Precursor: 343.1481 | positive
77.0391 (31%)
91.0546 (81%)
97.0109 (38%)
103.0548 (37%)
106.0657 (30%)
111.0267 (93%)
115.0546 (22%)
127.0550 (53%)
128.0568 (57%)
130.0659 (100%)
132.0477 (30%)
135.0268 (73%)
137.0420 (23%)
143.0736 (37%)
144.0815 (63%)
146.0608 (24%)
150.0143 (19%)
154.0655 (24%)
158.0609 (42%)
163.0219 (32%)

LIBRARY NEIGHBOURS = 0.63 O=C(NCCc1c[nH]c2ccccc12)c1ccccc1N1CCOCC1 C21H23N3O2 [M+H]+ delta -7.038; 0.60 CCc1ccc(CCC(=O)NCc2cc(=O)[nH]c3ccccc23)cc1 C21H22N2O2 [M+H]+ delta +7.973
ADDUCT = [M+H]+
NEUTRAL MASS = 342.1402
CANDIDATE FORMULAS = C10H24FN6O2PS (+1.5 ppm), C19H22N2O2S (+1.8 ppm), C10H23ClN6O5 (-3.0 ppm), C9H23FN8OS2 (-3.5 ppm), C15H18N8S (+9.7 ppm); 65 CHNOPSFCl formulas within 10 ppm
FORMULA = C19H22N2O2S
DIAGNOSTIC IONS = 91.0546 = benzyl/tropylium, 77.0391 = phenyl
SMILES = CC(=O)N(C)Cc1cccc(NC(=O)C2CC2c2ccc(C)s2)c1
INSTRUMENT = Bruker timsTOF Pro 2
COLLISION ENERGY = 60 eV
CCS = 176.6
